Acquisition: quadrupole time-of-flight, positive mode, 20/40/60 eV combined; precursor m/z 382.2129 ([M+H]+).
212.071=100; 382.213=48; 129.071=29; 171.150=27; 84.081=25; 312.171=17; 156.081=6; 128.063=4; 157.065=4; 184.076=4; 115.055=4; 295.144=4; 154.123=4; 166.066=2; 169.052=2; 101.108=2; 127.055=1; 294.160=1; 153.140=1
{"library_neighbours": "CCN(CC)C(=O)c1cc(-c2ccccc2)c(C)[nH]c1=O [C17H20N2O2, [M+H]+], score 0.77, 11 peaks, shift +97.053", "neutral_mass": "381.2052", "formula": "C22H27N3O3", "diagnostic_ions": "84.081 = tetrahydropyridinium (piperidine type)", "name": "N-[1-(6-methyl-2-oxo-5-phenyl-1,2-dihydropyridine-3-carbonyl)piperidin-3-yl]butanamide", "smiles": "CCCC(=O)NC1CCCN(C(=O)c2cc(-c3ccccc3)c(C)[nH]c2=O)C1"}
